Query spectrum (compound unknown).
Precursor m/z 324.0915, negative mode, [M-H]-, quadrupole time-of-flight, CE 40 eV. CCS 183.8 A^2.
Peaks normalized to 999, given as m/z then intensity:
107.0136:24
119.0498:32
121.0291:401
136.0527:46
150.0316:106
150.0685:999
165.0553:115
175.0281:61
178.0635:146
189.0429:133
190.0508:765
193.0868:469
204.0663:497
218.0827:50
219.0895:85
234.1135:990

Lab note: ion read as [M-H]-, so M = 324.0915 + 1.0073 = 325.0988 Da.
Mass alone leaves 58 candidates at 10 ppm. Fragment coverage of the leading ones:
C14H17FN3O3P -1.2 ppm, 100%
C15H19NO5S +1.2 ppm, 100%
C9H20N5O4PS +4.4 ppm, 100%
Coverage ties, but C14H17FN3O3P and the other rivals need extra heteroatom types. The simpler C15H19NO5S is right (+1.2 ppm; RDBE 7).
Interpreting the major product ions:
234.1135 C13H16NO3-, loss of C2H2O2S
204.0663 C11H10NO3-, loss of C4H8O2S
190.0508 C10H8NO3-, loss of C5H10O2S
189.0429 C10H7NO3-, loss of C5H11O2S
178.0635 C10H10O3-, loss of C5H8NO2S
165.0553 C9H9O3-, loss of C6H9NO2S
150.0685 C9H10O2-, loss of C6H8NO3S
150.0316 C8H6O3-, loss of C7H12NO2S
121.0291 C7H5O2-, loss of C8H13NO3S
Substructures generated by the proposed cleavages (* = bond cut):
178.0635 *C(=O)c1ccc(OC)c(OCC)c1
150.0685 *c1ccc(OC)c(OCC)c1
150.0316 *Oc1cc(C(*)=O)ccc1OC
121.0291 *Oc1cc(*)ccc1OC
All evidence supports C15H19NO5S with the connectivity CCOc1cc(C(=O)NC2(C(=O)O)CCSC2)ccc1OC.
